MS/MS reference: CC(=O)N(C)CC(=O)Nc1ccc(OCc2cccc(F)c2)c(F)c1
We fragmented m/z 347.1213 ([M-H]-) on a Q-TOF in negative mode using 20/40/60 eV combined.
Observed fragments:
strong (>30%): 152.016 [C7H3FNO2-] 238.076 [C11H11FN2O3-]
medium (5-30%): 76.020 104.015
weak (<5%): 124.021 [C6H3FNO-]
Ion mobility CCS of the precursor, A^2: 190.1
